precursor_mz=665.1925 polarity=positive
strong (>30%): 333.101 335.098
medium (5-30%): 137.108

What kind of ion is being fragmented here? [2M+H]+. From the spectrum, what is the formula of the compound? C17H17ClN2O3. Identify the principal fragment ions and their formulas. 333.101 C17H18ClN2O3+; 137.108 C8H13N2+. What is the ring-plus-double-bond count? 10. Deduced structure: O=C1CC2(CCC2)N(C(=O)c2ccc(Cl)c3occc23)CCN1. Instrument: Bruker timsTOF Pro 2. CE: 20 eV. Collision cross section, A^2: 249.3.
